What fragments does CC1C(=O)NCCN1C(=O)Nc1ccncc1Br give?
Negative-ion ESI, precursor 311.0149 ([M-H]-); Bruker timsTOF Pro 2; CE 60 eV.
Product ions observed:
+++, above 30% of base peak: 78.9183. ++, 5-30%: 84.0444	91.0297. +, below 5%: 113.0699	170.9554.
Collision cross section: 171.2
